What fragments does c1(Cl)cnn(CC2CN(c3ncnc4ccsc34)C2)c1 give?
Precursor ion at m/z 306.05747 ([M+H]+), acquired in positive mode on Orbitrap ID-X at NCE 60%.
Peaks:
Mass,RA (%)
110.00578,2
115.00562,8
135.00110,4
137.01668,11
155.03690,6
164.02756,100
187.03247,2
204.05898,13
